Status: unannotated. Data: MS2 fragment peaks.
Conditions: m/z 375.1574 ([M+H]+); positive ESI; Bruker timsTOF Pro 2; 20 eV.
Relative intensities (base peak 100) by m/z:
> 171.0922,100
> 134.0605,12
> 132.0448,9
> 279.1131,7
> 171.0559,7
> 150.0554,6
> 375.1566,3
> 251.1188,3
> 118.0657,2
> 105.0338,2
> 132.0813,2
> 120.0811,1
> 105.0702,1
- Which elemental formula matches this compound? C20H18N6O2
- Structure, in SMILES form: O=C(Cn1nnc2ccccc2c1=O)NCc1ccccc1Cn1cccn1
